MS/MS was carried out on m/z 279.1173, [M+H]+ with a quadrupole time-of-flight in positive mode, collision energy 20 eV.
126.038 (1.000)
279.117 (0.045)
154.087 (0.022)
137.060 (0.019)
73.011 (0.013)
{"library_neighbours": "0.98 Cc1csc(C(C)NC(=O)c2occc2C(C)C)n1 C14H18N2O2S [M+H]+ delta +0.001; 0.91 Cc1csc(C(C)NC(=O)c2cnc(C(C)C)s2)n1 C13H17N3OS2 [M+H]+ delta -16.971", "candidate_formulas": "C7H18N8S2 (+1.6 ppm), C12H23O3PS (-1.9 ppm), C14H18N2O2S (+4.0 ppm), C7H15FN8OS (+9.6 ppm); 29 CHNOPSFCl formulas within 10 ppm", "formula": "C14H18N2O2S", "smiles": "Cc1cnc(C(C)NC(=O)c2occc2C(C)C)s1", "name": "N-[1-(5-methyl-1,3-thiazol-2-yl)ethyl]-3-(propan-2-yl)furan-2-carboxamide"}
